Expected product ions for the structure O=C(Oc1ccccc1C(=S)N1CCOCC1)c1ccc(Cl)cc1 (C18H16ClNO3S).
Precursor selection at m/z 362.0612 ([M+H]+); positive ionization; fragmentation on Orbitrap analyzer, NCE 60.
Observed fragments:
INTENSE [above 30% of base peak]: [138.9943]
MODERATE [5-30%]: [129.0100,139.0056,154.9716]
